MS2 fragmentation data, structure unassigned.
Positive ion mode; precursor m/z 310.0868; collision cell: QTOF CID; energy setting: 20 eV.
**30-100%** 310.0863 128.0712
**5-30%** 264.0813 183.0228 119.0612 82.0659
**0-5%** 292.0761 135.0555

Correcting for [M+H]+, the parent compound comes out at 310.0868 - 1.0073 = 309.0795 Da.
Elemental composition C13H15N3O4S (+3.9 ppm, RDBE 8), picked from 58 formulas within 10 ppm.
So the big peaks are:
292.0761 C13H14N3O3S+, loss of water (H2O)
264.0813 C12H14N3O2S+, loss of formic acid (or H2O + CO) (CH2O2)
183.0228 C7H7N2O2S+, loss of C6H9NO2
128.0712 C6H10NO2+, loss of C7H6N2O2S
119.0612 C7H7N2+, loss of C6H9NO4S
82.0659 C5H8N+, loss of C8H8N2O4S
Fragment-to-structure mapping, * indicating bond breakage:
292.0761 *C(=O)C1CN(S(=O)(=O)c2cnc(C)c(C#N)c2)CC1C
264.0813 *C1CN(S(=O)(=O)c2cnc(C)c(C#N)c2)CC1C
183.0228 *S(=O)(=O)c1cnc(C)c(C#N)c1
128.0712 *N1CC(C)C(C(=O)O)C1
These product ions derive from Cc1ncc(S(=O)(=O)N2CC(C)C(C(=O)O)C2)cc1C#N, molecular formula C13H15N3O4S.
Spatial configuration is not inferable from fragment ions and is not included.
